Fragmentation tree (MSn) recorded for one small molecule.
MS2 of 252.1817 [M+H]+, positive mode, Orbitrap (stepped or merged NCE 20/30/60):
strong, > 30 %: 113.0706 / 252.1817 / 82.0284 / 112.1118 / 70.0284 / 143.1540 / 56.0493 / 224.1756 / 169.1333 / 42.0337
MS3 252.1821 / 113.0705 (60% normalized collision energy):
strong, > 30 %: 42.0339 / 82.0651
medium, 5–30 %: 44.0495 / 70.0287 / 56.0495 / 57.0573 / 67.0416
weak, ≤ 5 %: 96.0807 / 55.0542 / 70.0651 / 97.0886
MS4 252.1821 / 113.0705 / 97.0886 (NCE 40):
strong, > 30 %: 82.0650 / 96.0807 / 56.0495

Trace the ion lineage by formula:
C12H22N5O+, minus C7H13N3 gives C5H9N2O+
FORMULA	C12H21N5O
SMILES	CC(C)C1CN(C)CCN1C(=O)c1cnnn1C
